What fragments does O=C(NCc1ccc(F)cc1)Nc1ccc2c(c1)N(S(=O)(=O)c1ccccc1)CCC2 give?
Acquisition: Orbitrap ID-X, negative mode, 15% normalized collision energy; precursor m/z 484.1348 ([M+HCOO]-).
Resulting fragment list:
# +++, over 30%
438.1283, 287.0849
# ++, 5 to 30%
44.9976
# +, up to 5%
484.1348, 223.1230, 61.9877
